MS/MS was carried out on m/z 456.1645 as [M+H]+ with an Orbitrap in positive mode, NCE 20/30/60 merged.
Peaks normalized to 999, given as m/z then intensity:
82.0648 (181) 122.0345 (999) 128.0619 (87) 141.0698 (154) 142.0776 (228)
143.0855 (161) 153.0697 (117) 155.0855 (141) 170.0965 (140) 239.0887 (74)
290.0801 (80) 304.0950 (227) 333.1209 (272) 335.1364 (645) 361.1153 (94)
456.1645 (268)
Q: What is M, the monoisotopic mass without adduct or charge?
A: 455.1569
Q: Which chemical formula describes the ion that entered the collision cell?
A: C23H21F3N5O2+
Q: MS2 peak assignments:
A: 335.1364 C18H18F3N2O+; 333.1209 C18H16F3N2O+; 304.0950 C17H13F3NO+; 155.0855 C12H11+; 143.0855 C11H11+; 141.0698 C11H9+; 122.0345 C5H4N3O+; 82.0648 C5H8N+
Q: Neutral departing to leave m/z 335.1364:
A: C5H3N3O
Q: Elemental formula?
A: C23H20F3N5O2
Q: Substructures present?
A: urea, benzene ring, pyridine, trifluoromethyl
Q: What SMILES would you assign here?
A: O=C(Nc1cccnn1)N1CCC(=Cc2cccc(Oc3ccc(C(F)(F)F)cn3)c2)CC1
